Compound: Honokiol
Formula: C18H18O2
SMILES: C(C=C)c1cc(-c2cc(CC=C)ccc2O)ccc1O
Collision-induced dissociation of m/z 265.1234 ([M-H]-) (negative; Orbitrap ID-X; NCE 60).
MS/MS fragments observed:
[197.060, 28] / [209.060, 12] / [223.076, 100] / [224.084, 24] / [249.091, 42]
